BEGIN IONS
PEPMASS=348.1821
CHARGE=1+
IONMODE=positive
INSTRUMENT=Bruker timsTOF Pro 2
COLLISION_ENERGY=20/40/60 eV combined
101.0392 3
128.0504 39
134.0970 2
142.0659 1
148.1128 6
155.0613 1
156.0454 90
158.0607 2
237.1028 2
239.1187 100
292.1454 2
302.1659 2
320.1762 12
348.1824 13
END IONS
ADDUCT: [M+H]+
FORMULA: C20H21N5O
GROUPS: amide; benzene ring; pyridine; pyrrolidine
SMILES: O=C(c1cccc2cccnc12)N1CCCC1Cn1cc(C2CC2)nn1
